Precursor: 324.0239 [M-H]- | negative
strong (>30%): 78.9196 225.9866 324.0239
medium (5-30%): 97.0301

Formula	C14H16BrNO3
Fragments	225.9866 C9H9BrNO-; 97.0301 C5H5O2-; 78.9196 Br-
Diagnostic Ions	78.9196 = bromide
Smiles	Cc1ccc(C(=O)N(C)C2CC(C(=O)O)C2)c(Br)c1
Instrument	Bruker timsTOF Pro 2
Collision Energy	20/40/60 eV combined
Ccs	177.2
